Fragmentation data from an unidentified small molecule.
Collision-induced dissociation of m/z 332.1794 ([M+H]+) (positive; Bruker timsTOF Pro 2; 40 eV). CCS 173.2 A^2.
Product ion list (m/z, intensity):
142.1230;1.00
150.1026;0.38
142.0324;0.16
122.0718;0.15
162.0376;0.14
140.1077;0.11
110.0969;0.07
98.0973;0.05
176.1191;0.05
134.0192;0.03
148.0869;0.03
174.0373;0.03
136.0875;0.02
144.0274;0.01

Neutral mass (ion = [M+H]+): 332.1794 - 1.0073 = 331.1721 Da.
Within 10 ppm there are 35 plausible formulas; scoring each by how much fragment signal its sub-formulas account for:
C18H25N3OS +0.9 ppm, 99%
C15H23F2N3O3 +4.2 ppm, 98%
C11H22FN9S +5.5 ppm, 94%
Same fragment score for C18H25N3OS and C15H23F2N3O3; reported formula C18H25N3OS (error +0.9 ppm, RDBE 8).
Top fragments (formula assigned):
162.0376 C9H8NS+, loss of C9H18N2O
142.1230 C8H16NO+, loss of C10H10N2S
140.1077 C8H14NO+, loss of C10H12N2S
110.0969 C7H12N+, loss of C11H14N2OS
98.0973 C6H12N+, loss of C12H14N2OS
Formula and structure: C18H25N3OS; OCCN1CCC(CNCc2nc(-c3ccccc3)cs2)CC1
